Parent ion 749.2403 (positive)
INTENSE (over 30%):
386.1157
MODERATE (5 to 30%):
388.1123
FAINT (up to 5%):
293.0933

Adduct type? [2M+Na]+. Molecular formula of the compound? C17H21N3O4S. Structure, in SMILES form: CCOc1ccc(S(=O)(=O)N2CCN(C(=O)c3ccc[nH]3)CC2)cc1. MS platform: Bruker timsTOF Pro 2. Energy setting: 40 eV. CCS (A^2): 272.1.
